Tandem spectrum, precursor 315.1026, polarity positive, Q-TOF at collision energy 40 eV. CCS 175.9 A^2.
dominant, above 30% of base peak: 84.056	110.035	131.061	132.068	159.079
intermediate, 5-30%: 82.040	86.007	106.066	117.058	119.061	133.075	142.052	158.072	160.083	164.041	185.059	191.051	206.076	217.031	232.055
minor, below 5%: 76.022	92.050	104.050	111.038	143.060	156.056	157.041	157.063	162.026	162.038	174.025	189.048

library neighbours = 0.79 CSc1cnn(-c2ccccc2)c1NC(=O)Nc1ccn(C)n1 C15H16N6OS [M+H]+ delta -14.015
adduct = [M+H]+
neutral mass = 314.0950
candidate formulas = C14H14N6OS (+1.1 ppm), C11H15FN6O2S (-2.5 ppm), C10H20ClFN4O2S (-8.4 ppm); 60 CHNOPSFCl formulas within 10 ppm
formula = C14H14N6OS
smiles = CSc1cnn(-c2ccccc2)c1NC(=O)Nc1cc[nH]n1
